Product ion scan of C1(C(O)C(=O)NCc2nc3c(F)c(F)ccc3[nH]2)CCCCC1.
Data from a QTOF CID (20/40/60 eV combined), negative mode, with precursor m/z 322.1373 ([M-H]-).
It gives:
**+++ above 30% of base peak** 322.138	182.053	166.035
**++ 5-30%** 153.027	210.048
**+ below 5%** 113.015	133.021
Collision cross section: 175.9
